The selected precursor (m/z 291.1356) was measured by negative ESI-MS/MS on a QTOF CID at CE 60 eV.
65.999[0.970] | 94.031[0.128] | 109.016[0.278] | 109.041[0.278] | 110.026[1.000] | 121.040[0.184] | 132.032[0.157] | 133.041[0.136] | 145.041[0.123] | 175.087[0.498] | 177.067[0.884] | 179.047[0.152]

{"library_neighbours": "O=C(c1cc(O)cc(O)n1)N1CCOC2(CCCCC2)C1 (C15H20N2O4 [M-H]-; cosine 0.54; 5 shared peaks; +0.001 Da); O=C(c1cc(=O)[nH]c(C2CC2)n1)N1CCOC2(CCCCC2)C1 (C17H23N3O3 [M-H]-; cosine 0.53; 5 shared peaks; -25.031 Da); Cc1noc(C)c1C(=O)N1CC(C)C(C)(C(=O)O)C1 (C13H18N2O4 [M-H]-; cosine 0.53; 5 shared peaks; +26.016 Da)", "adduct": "[M-H]-", "neutral_mass": "292.1423", "candidate_formulas": "C15H20N2O4 (+1.9 ppm), C8H17F5N6 (-2.1 ppm), C14H25ClO4 (-4.3 ppm), C15H23ClF2O (+8.0 ppm), C15H21ClN4 (-8.9 ppm); 23 CHNOPSFCl formulas within 10 ppm", "formula": "C15H20N2O4", "precursor_ion": "C15H19N2O4-", "fragments": "179.047 C8H7N2O3-; 177.067 C9H9N2O2-; 175.087 C10H11N2O-; 133.041 C7H5N2O-; 121.040 C6H5N2O-; 110.026 C5H4NO2-; 109.041 C5H5N2O-; 109.016 C5H3NO2-", "smiles": "c1(O)cc(O)nc(C(=O)N2CCCC(OCC3CC3)C2)c1", "name": "6-[3-(cyclopropylmethoxy)piperidine-1-carbonyl]pyridine-2,4-diol"}
